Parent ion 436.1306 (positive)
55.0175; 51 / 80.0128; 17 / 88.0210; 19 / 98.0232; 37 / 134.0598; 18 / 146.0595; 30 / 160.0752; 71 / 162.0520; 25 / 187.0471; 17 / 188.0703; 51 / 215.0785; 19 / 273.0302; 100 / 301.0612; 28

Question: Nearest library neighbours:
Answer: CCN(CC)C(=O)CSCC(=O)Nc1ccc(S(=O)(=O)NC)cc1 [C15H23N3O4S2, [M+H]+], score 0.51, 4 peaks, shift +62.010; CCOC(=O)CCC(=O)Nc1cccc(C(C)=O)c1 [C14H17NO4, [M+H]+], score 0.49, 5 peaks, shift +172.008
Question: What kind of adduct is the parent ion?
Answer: [M+H]+
Question: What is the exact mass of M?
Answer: 435.1228
Question: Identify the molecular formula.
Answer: C21H20F3N3O2S
Question: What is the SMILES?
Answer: CCN1C(=O)C(CC(=O)Nc2cccc(C)c2)SC1=Nc1cccc(C(F)(F)F)c1
Question: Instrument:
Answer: Orbitrap ID-X
Question: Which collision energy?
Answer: NCE 60
